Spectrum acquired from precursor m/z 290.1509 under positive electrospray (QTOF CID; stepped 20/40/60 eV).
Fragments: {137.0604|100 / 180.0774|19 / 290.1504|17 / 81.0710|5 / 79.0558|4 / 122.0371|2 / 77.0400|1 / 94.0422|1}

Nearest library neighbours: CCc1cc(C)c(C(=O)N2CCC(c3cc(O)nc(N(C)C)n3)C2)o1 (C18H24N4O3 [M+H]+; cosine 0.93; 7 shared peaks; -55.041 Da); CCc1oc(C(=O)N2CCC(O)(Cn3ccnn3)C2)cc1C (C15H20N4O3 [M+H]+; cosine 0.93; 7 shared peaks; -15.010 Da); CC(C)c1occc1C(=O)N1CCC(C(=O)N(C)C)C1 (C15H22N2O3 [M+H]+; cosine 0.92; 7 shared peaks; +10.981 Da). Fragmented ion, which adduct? [M+H]+. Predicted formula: C15H19N3O3. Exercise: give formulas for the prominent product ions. 180.0774 C8H10N3O2+, 137.0604 C8H9O2+, 81.0710 C6H9+, 79.0558 C6H7+. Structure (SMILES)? CCc1oc(C(=O)N2CCC(c3nc(C)no3)C2)cc1C. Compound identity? 5-[1-(5-ethyl-4-methylfuran-2-carbonyl)pyrrolidin-3-yl]-3-methyl-1,2,4-oxadiazole.
